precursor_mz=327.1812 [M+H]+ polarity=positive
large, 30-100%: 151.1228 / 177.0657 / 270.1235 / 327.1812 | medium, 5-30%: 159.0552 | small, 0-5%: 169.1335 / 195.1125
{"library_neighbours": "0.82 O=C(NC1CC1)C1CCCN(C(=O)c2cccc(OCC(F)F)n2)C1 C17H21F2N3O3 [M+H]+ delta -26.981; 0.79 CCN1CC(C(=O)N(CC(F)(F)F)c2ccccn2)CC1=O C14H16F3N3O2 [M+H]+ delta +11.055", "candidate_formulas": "C15H26ClF3N2 (+0.8 ppm), C10H26N6O4S (+0.9 ppm), C18H22N4O2 (-1.1 ppm), C15H28F2O3S (+3.7 ppm), C13H25F3N4S (-3.9 ppm); 17 CHNOPSFCl formulas within 5 ppm", "formula": "C18H22N4O2", "groups": "amide, benzene ring, piperidine, pyrazole", "smiles": "Cc1cc(C(=O)N2CCCC(C(=O)NC3CC3)C2)c2[nH]ncc2c1", "instrument": "Orbitrap ID-X", "collision_energy": "NCE 20%"}
